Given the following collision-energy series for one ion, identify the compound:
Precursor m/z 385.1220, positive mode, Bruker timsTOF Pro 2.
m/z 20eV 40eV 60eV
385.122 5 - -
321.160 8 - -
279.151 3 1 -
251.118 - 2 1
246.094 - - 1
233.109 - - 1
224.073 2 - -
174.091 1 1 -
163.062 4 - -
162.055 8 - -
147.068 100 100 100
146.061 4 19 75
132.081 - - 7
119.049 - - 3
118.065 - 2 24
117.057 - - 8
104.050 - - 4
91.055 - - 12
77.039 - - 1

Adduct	[M+H]+
Fragments	147.068 C9H9NO+; 146.061 C9H8NO+; 118.065 C8H8N+; 91.055 C7H7+
Formula	C20H20N2O4S
Smiles	CC(=O)N1CCCc2ccc(S(=O)(=O)Nc3ccc4occ(C)c4c3)cc21
